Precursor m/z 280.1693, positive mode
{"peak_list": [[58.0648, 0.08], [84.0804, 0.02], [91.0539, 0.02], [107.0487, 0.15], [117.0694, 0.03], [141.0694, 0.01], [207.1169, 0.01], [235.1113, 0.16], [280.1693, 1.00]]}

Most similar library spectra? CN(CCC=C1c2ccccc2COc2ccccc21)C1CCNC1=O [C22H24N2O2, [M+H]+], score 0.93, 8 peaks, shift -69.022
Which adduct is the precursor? [M+H]+
Monoisotopic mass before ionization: 279.1623
Molecular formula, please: C19H21NO
Peak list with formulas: 235.1113 C17H15O+; 107.0487 C7H7O+; 58.0648 C3H8N+
What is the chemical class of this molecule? Dibenzoxepines
Compound: doxepin
Deduced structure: CN(C)CCC=C1c2ccccc2COc2ccccc21
Instrument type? Orbitrap ID-X
Collision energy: 20% (normalized)
